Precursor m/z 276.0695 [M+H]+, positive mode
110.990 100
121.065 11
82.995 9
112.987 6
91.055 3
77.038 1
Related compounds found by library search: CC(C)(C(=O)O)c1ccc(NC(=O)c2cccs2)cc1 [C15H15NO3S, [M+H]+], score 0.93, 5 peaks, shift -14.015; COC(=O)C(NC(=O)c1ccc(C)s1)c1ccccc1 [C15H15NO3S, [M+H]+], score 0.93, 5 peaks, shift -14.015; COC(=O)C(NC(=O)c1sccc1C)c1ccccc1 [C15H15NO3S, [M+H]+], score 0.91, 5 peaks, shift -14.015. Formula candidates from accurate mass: C7H19ClN3O2PS (-0.7 ppm), C6H15ClFN5O2S (+1.2 ppm), C14H13NO3S (+2.2 ppm), C6H9F4N5O3 (-7.0 ppm), C7H16ClFN3O3P (+7.4 ppm); 32 CHNOPSFCl formulas within 10 ppm. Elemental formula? C14H13NO3S. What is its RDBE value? 9. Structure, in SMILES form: COC(=O)C(NC(=O)c1ccsc1)c1ccccc1. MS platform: Bruker timsTOF Pro 2. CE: 40 eV. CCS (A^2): 158.7.
